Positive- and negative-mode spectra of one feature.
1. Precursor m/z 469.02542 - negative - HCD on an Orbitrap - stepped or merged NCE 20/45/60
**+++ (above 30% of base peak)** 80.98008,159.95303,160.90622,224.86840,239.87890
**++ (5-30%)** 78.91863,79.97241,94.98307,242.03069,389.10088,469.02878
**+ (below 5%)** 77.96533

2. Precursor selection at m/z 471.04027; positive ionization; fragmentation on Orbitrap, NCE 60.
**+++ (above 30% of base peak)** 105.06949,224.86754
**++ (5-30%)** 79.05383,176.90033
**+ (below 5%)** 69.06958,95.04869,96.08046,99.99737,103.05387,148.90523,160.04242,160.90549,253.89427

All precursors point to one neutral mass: 470.0327 from 469.02542 as [M-H]-, 470.0330 from 471.04027 as [M+H]+.
Q: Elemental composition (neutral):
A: C19H23BrN2O3S2
Q: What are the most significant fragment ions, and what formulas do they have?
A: from the [M+H]+ precursor, 253.89427 C5H5BrNO2S2+, 224.86754 C4H2BrO2S2+, 105.06949 C8H9+, 103.05387 C8H7+, 79.05383 C6H7+
Q: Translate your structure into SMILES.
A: Cc1ccccc1CNC(=O)C1(C)CCN(S(=O)(=O)c2ccc(Br)s2)CC1
Q: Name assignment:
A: 1-[(5-BROMOTHIOPHEN-2-YL)SULFONYL]-4-METHYL-N-[(2-METHYLPHENYL)METHYL]PIPERIDINE-4-CARBOXAMIDE
